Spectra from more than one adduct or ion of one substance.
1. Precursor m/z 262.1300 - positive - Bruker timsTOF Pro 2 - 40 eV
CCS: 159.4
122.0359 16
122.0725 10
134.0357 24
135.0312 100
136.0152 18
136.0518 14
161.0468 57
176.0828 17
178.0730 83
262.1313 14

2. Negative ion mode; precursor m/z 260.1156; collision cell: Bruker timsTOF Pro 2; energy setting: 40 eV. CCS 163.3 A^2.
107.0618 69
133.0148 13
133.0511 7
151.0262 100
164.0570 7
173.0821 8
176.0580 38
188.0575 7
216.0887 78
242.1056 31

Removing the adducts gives 261.1227 from 262.1300 as [M+H]+, 261.1229 from 260.1156 as [M-H]-.
Formula	C12H15N5O2
Fragments	from the [M+H]+ precursor, 178.0730 C7H8N5O+, 161.0468 C7H5N4O+, 135.0312 C5H3N4O+
Smiles	O=c1nc(N2CCOC3CCCC32)[nH]c2[nH]ncc12
